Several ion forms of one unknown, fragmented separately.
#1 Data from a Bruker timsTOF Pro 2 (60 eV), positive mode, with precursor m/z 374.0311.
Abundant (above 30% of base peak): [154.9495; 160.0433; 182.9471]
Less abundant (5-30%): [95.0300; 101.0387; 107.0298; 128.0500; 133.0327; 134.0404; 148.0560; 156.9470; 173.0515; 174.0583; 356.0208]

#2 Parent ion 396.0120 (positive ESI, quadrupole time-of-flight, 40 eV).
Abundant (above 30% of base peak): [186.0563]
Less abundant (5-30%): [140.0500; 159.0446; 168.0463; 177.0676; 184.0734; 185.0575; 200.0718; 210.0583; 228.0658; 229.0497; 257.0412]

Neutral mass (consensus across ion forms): 373.0238 from 374.0311 as [M+H]+, 373.0228 from 396.0120 as [M+Na]+
{"formula": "C17H13BrFN3O", "fragments": "from the [M+Na]+ precursor, 200.0718 C10H10FN2Na+, 186.0563 C9H8FN2Na+, 185.0575 C10H7N3O+, 140.0500 C10H6N+", "smiles": "Cc1cc(NC(=O)c2cccc(Br)c2)nn1-c1cccc(F)c1"}
